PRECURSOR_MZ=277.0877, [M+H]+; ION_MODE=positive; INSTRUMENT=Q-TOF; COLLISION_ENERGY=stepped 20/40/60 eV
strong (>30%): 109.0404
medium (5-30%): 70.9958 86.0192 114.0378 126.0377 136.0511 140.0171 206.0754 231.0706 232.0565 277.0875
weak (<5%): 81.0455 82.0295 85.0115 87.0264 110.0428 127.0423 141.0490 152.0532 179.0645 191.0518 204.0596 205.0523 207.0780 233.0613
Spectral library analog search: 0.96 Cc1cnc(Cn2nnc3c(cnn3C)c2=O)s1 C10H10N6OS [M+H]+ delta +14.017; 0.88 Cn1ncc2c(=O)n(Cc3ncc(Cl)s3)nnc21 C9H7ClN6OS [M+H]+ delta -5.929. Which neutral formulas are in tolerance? C13H15F3OS (+3.1 ppm), C11H12N6OS (+4.0 ppm), C7H18ClFN4O2S (-6.8 ppm), C10H19F3OS2 (-9.1 ppm), C8H18F2N2O2S2 (+9.6 ppm); 38 CHNOPSFCl formulas within 10 ppm. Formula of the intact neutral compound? C11H12N6OS. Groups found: pyrazole; thiazole. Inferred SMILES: Cc1nc(Cn2nnc3c(cnn3C)c2=O)sc1C.
